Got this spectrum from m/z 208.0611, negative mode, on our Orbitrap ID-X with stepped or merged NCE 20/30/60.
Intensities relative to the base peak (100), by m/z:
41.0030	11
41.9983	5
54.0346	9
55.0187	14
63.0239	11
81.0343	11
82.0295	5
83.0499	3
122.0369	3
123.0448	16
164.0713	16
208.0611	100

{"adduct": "[M-H]-", "formula": "C10H11NO4", "smiles": "Cc1ccoc1C(=O)NC1(C(=O)O)CC1"}
